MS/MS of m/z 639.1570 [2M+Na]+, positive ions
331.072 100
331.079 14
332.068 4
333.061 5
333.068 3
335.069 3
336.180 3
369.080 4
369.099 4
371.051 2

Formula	C14H16N2O4S
Instrument	Bruker timsTOF Pro 2
Collision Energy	20 eV
Ccs	243.0
